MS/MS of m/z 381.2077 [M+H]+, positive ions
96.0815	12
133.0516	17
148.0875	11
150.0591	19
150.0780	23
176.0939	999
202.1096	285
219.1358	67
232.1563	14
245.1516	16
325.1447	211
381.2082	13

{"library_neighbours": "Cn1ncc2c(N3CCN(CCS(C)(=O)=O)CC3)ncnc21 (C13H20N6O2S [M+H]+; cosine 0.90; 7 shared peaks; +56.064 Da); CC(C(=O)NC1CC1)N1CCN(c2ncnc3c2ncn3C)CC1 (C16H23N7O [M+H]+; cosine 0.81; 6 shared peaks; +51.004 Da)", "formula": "C17H28N6O2S", "precursor_ion": "C17H29N6O2S+", "fragments": "325.1447 C13H21N6O2S+, 219.1358 C10H15N6+, 202.1096 C10H12N5+, 176.0939 C8H10N5+", "neutral_losses": "C4H8 (butene) to 325.1447", "smiles": "Cc1nc(N2CCN(CCS(C)(=O)=O)CC2)c2cnn(C(C)(C)C)c2n1", "instrument": "Bruker timsTOF Pro 2", "collision_energy": "40 eV", "ccs": "187.3"}
